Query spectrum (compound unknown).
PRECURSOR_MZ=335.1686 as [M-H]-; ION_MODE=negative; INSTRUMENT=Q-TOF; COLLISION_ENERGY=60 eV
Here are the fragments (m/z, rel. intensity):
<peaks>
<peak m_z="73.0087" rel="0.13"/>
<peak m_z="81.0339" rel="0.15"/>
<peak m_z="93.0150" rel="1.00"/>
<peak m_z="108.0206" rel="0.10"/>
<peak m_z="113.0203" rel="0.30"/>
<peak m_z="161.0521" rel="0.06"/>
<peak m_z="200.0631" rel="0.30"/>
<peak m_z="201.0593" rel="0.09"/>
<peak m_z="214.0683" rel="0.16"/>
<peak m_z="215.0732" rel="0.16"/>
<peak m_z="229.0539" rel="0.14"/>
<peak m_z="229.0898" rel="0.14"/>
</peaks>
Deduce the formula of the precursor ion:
C17H21F2N4O-
Deduce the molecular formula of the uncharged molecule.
C17H22F2N4O
Equivalents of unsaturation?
8
Inferred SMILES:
CC(c1cc(F)ccc1F)N(C)C(=O)Nc1cnn(C(C)(C)C)c1
